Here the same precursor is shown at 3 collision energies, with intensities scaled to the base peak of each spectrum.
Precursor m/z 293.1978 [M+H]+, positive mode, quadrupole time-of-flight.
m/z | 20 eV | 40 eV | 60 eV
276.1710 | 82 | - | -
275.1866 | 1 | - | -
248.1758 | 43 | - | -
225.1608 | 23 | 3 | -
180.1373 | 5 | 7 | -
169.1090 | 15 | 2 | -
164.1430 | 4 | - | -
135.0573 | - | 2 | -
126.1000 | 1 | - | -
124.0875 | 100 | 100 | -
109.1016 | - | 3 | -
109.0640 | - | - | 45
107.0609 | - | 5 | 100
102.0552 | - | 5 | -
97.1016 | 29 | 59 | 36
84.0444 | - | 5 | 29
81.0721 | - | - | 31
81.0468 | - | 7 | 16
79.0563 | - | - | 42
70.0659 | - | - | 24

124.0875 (C6H10N3+) is most intense at low collision energy but is overtaken by 107.0609 (C6H7N2+) at high collision energy.
1. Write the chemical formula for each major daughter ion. 276.1710 C15H22N3O2+, 248.1758 C14H22N3O+, 225.1608 C12H21N2O2+, 169.1090 C7H13N4O+, 124.0875 C6H10N3+, 109.0640 C7H9O+, 107.0609 C6H7N2+, 97.1016 C7H13+
2. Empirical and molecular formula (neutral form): C15H24N4O2
3. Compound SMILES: CC(Cn1cccn1)(NC(=O)C1CCCCCC1)C(N)=O
